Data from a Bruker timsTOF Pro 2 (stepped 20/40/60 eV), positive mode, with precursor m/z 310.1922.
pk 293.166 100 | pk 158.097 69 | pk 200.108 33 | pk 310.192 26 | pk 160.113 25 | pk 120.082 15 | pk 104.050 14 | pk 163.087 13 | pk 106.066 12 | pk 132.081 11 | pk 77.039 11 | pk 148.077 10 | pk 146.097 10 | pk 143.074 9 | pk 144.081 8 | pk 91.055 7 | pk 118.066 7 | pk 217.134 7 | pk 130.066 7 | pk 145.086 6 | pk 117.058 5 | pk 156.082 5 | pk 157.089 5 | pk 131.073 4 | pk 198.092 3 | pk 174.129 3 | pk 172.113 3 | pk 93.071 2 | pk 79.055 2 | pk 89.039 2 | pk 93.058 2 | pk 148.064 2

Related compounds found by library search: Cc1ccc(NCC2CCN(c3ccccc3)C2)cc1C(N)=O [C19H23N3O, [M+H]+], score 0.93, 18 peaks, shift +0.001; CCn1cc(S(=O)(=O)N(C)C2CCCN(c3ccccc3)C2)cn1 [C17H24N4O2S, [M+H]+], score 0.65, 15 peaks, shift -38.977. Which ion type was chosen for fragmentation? [M+H]+. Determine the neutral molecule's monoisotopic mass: 309.1841. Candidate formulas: C19H23N3O (+2.6 ppm), C9H24FN9S (-3.3 ppm), C9H21F2N9O (+3.9 ppm); 15 CHNOPSFCl formulas within 10 ppm. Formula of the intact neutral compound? C19H23N3O. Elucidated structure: Cc1ccc(C(N)=O)cc1NCC1CCN(c2ccccc2)C1.
